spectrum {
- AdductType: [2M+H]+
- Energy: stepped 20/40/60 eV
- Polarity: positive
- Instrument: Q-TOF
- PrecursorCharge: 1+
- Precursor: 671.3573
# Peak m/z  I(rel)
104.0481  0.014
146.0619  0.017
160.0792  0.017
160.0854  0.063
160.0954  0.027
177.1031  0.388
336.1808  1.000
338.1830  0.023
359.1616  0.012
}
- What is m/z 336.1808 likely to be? C19H22N5O+
- Molecular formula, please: C19H21N5O
- double_bond_equivalents: 12
- Annotated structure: Cc1cc(C)c(C#N)c(NCC2CC(=O)N(C)C2c2cccnc2)n1
- What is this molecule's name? 4,6-dimethyl-2-({[(2R,3S)-1-methyl-5-oxo-2-(pyridin-3-yl)pyrrolidin-3-yl]methyl}amino)pyridine-3-carbonitrile
